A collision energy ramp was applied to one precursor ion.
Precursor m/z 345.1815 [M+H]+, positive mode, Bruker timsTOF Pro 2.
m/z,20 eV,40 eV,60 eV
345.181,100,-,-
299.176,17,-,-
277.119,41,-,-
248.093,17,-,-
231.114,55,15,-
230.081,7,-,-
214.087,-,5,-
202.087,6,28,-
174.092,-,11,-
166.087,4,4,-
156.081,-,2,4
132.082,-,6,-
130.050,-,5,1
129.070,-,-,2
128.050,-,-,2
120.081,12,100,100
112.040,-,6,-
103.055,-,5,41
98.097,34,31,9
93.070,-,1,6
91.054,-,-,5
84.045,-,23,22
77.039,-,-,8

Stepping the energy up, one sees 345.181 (C19H25N2O4+) lose its lead to 120.081 (C8H10N+).
Q: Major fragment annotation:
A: 299.176 C18H23N2O2+; 277.119 C14H17N2O4+; 248.093 C13H14NO4+; 231.114 C13H15N2O2+; 202.087 C12H12NO2+; 174.092 C11H12NO+; 120.081 C8H10N+; 103.055 C8H7+
Q: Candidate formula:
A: C19H24N2O4
Q: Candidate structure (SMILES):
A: c1ccccc1CC(NC(=O)C1CC(=O)N(C2CCCC2)C1)C(=O)O
